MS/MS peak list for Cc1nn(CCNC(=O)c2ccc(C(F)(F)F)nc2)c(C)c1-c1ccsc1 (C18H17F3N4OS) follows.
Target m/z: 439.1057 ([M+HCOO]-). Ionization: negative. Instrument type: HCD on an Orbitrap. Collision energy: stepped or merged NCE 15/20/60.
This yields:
177.0484	100
393.0997	63
146.0217	20
